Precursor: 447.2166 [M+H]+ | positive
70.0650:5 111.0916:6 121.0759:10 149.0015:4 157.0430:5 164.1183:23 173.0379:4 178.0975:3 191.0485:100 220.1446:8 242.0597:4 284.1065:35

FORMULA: C21H30N6O3S
NAME: 1-(1-{[1-(PROPAN-2-YL)-1H-IMIDAZOL-4-YL]SULFONYL}PIPERIDINE-3-CARBONYL)-4-(PYRIDIN-2-YL)PIPERAZINE
SMILES: CC(C)n1cnc(S(=O)(=O)N2CCCC(C(=O)N3CCN(c4ccccn4)CC3)C2)c1
INSTRUMENT: Orbitrap ID-X
COLLISION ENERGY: NCE 45%
